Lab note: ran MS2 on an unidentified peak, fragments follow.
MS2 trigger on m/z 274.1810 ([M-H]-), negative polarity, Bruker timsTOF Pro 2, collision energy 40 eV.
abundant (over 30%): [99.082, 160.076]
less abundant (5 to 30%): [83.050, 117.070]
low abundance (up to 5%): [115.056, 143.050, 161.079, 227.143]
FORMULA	C17H25NO2
SMILES	CCC(CC)(CO)CNC(=O)C1CC1c1ccccc1
